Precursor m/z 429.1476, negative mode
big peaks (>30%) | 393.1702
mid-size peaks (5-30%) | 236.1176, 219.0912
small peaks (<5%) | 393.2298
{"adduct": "[M+Cl]-", "formula": "C25H22N4O", "smiles": "O=C(Cn1ccc2ccccc21)NC(Cc1ccccc1)c1nc2ccccc2[nH]1", "instrument": "Orbitrap ID-X", "collision_energy": "20% (normalized)"}
